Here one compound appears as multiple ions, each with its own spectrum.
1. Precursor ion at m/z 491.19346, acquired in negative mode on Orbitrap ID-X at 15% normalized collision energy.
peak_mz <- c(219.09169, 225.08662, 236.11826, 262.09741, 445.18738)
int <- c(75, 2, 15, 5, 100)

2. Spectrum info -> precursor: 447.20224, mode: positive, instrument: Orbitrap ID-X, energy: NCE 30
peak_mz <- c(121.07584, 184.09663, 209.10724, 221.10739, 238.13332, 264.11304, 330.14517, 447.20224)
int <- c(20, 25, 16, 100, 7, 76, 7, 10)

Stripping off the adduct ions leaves 446.1953 from 491.19346 as [M+HCOO]-, 446.1950 from 447.20224 as [M+H]+.
formula	C25H26N4O4
fragments	from the [M+H]+ precursor, 264.11304 C16H14N3O+, 221.10739 C15H13N2+, 209.10724 C14H13N2+, 184.09663 C9H14NO3+, 121.07584 C7H9N2+
smiles	COc1cc(NC(=O)NCC(c2cccnc2)c2c[nH]c3ccccc23)cc(OC)c1OC
name	1-[2-(1H-INDOL-3-YL)-2-(PYRIDIN-3-YL)ETHYL]-3-(3,4,5-TRIMETHOXYPHENYL)UREA
